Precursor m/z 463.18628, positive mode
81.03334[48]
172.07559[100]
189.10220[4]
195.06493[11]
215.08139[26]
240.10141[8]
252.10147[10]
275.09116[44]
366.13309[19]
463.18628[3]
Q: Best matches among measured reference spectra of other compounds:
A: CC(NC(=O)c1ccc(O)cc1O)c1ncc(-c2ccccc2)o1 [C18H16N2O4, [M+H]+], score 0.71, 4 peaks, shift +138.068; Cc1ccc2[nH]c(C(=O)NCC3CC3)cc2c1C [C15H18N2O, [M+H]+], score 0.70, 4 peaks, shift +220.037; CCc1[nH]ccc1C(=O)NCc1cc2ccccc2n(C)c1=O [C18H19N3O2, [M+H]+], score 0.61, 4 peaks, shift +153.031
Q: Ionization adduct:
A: [M+H]+
Q: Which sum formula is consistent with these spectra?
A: C26H26N2O6
Q: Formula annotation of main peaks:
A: 366.13309 C21H20NO5+; 275.09116 C15H15O5+; 215.08139 C12H11N2O2+; 172.07559 C11H10NO+; 81.03334 C5H5O+
Q: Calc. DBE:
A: 15
Q: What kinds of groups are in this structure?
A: amide, methoxy, benzene ring, pyridine, furan
Q: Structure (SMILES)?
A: [nH]1c(=O)c(CN(Cc2ccco2)C(=O)c2cc(OC)c(OC)c(OC)c2)cc2ccc(C)cc12
Q: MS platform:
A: Orbitrap ID-X
Q: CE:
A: NCE 20
